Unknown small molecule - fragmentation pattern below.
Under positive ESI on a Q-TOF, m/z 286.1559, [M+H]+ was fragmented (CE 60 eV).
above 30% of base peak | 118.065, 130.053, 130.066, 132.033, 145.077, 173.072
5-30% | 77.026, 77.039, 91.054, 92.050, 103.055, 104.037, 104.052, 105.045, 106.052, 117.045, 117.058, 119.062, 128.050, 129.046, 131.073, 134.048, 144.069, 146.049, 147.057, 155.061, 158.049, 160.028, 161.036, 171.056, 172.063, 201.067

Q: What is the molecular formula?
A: C16H19N3O2
Q: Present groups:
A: amide; benzene ring; imidazole
Q: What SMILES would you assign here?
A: C=C(C)CCNC(=O)c1ccc2[nH]c(=O)n(C3CC3)c2c1
Q: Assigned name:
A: 3-cyclopropyl-N-(3-methylbut-3-en-1-yl)-2-oxo-2,3-dihydro-1H-1,3-benzodiazole-5-carboxamide
